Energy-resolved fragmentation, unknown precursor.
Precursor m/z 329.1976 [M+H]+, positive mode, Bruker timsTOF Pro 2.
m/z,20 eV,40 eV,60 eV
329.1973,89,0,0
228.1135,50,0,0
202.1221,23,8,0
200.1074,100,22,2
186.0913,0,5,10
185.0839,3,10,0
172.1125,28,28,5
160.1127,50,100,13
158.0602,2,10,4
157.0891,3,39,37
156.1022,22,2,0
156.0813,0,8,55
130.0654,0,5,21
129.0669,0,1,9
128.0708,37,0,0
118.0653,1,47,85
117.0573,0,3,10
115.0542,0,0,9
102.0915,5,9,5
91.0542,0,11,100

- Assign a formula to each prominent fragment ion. 228.1135 C13H14N3O+, 185.0839 C10H9N4+, 128.0708 C6H10NO2+, 91.0542 C7H7+
- Top-ranked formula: C18H24N4O2
- Name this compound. 2-methyl-4-[1-(4-methylphenyl)-5-(propan-2-yl)-1H-1,2,3-triazole-4-carbonyl]morpholine
- Structure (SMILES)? Cc1ccc(-n2nnc(C(=O)N3CCOC(C)C3)c2C(C)C)cc1
